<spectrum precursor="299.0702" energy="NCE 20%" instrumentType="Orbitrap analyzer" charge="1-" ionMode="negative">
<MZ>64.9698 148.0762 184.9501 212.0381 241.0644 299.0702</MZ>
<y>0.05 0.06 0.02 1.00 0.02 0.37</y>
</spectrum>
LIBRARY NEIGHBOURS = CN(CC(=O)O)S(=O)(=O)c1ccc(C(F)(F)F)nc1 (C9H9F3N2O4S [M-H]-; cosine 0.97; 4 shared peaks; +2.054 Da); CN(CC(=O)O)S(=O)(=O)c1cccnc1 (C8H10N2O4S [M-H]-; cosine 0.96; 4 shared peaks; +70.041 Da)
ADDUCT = [M-H]-
FORMULA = C12H16N2O5S
PRECURSOR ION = C12H15N2O5S-
FRAGMENTS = 212.0381 C9H10NO3S-, 148.0762 C9H10NO-, 64.9698 HO2S-
SMILES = C(C)(=O)Nc1ccc(C)c(S(=O)(=O)N(C)CC(=O)O)c1
